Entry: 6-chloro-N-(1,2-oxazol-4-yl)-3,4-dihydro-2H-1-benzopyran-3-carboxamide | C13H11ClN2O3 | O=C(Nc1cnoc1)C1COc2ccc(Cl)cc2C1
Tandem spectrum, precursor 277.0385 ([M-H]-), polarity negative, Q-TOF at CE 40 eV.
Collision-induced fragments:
m/z: 82.0305; rel: 290; ion: C4H4NO- / m/z: 83.0252; rel: 54; ion: C3H3N2O- / m/z: 84.0090; rel: 72; ion: C3H2NO2- / m/z: 94.0307; rel: 37 / m/z: 110.0253; rel: 1000; ion: C5H4NO2- / m/z: 111.0204; rel: 474; ion: C4H3N2O2- / m/z: 122.0236; rel: 87; ion: C6H4NO2- / m/z: 126.9954; rel: 665; ion: C6H4ClO- / m/z: 153.0107; rel: 208; ion: C8H6ClO- / m/z: 167.0261; rel: 105; ion: C9H8ClO- / m/z: 181.0063; rel: 84; ion: C9H6ClO2- / m/z: 193.0055; rel: 33; ion: C10H6ClO2-
